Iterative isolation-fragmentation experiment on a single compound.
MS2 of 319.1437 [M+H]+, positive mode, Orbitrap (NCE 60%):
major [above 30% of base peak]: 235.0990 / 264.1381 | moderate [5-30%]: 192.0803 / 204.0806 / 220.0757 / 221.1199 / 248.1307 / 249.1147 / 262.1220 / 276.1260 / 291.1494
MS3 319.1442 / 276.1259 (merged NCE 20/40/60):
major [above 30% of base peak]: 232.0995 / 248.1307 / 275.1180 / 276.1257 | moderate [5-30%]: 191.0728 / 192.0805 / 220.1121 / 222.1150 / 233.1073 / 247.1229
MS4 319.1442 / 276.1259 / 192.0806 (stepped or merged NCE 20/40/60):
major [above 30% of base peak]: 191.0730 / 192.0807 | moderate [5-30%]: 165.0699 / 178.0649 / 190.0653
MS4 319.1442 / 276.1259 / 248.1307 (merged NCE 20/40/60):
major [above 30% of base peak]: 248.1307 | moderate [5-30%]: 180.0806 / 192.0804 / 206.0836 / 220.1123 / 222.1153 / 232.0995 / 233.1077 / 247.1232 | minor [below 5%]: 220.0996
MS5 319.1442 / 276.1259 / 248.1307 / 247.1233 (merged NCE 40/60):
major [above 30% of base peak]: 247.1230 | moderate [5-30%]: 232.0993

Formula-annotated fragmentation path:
C20H19N2O2+, minus C2H3O gives C18H16N2O+, minus C4H6NO gives C14H10N+
C20H19N2O2+, minus C2H3O gives C18H16N2O+, minus CO gives C17H16N2+, minus H gives C17H15N2+
Formula: C20H18N2O2
Smiles: COc1cccc(-c2cc(C(=O)NC3CC3)c3ccccc3n2)c1
Name: N-cyclopropyl-2-(3-methoxyphenyl)quinoline-4-carboxamide
